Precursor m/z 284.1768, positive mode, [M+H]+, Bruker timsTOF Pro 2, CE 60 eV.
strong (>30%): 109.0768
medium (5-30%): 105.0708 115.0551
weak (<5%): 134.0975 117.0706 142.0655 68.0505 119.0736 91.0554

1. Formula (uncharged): C17H21N3O
2. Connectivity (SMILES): O=C(CCc1c(C)n[nH]c1C)N1CCc2ccccc2C1
